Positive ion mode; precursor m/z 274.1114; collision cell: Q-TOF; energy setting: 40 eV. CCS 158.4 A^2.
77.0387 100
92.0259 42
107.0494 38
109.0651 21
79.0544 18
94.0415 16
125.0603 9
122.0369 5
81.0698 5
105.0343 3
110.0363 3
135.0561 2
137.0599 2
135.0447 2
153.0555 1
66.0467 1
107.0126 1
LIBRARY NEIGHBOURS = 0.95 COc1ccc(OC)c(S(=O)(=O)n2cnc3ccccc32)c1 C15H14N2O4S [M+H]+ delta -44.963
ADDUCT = [M+H]+
FORMULA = C12H19NO4S
SMILES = COc1ccc(OC)c(S(=O)(=O)NCC(C)C)c1
NAME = 2,5-dimethoxy-N-(2-methylpropyl)benzene-1-sulfonamide
